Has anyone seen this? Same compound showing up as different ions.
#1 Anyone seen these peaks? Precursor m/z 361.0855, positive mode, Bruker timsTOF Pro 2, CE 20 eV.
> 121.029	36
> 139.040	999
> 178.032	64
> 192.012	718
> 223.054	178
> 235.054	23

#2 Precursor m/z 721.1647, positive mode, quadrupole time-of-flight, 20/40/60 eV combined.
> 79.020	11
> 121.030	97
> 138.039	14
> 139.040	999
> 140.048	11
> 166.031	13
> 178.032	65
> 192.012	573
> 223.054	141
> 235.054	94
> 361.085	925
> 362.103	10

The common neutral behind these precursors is 360.0782 from 361.0855 as [M+H]+, 360.0787 from 721.1647 as [2M+H]+.
- Formula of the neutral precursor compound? C17H16N2O5S
- Assign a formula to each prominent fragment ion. from the [M+H]+ precursor, 223.054 C10H11N2O2S+; 192.012 C9H6NO2S+; 178.032 C9H8NOS+; 139.040 C7H7O3+; 121.029 C7H5O2+
- In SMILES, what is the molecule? N1C(=O)CSc2ccc(C(=O)N(C)Cc3cc(C(=O)O)c(C)o3)cc21
